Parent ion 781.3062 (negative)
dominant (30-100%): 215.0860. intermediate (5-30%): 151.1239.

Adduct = [2M-H]-
Neutral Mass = 391.1566
Formula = C19H25N3O4S
Fragments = 215.0860 C9H15N2O2S-; 151.1239 C9H15N2-
Name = 1-{[3,5-dimethyl-1-(2-methylpropyl)-1H-pyrazol-4-yl]sulfonyl}-1,2,3,4-tetrahydroquinoline-4-carboxylic acid
Smiles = Cc1nn(CC(C)C)c(C)c1S(=O)(=O)N1CCC(C(=O)O)c2ccccc21
Instrument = Bruker timsTOF Pro 2
Collision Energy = 60 eV
Ccs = 274.3
